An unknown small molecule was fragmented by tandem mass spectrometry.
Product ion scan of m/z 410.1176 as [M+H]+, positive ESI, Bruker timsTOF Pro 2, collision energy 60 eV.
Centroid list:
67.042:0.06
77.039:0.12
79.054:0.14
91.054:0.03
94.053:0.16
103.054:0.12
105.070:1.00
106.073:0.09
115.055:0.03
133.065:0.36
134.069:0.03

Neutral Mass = 409.1096
Precursor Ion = C21H20N3O4S+
Fragments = 133.065 C9H9O+, 105.070 C8H9+, 103.054 C8H7+, 94.053 C5H6N2+, 79.054 C6H7+
Diagnostic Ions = 91.054 = benzyl/tropylium; 77.039 = phenyl
Formula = C21H19N3O4S
Rdbe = 14
Groups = amide, aniline nitrogen, sulfonamide, benzene ring, pyridine
Smiles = O=C(NC1CCOc2ccccc21)c1ccc(S(=O)(=O)Nc2ccncc2)cc1
